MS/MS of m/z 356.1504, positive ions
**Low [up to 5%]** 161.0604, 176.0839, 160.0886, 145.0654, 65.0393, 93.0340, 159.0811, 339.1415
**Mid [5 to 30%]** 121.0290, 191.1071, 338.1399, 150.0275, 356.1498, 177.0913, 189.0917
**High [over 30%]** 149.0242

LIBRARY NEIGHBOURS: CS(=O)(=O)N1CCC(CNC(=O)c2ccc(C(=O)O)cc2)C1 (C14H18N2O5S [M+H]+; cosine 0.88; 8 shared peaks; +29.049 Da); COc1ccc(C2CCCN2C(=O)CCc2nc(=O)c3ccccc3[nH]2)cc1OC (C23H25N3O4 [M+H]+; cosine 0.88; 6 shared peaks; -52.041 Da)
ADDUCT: [M+H]+
NEUTRAL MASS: 355.1420
CANDIDATE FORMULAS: C13H18F5N5O (-0.1 ppm), C12H23ClFN5O4 (+2.4 ppm), C20H21NO5 (+3.2 ppm), C11H23F5N3O2P (-4.7 ppm), C14H26ClNO7 (+9.4 ppm); 60 CHNOPSFCl formulas within 10 ppm
FORMULA: C20H21NO5
NEUTRAL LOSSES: H2O (water) to 338.1399
SMILES: COc1cc(CC2CN(C(=O)c3cccc(C(=O)O)c3)C2)cc(OC)c1
INSTRUMENT: Bruker timsTOF Pro 2
COLLISION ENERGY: 20/40/60 eV combined
CCS: 178.9
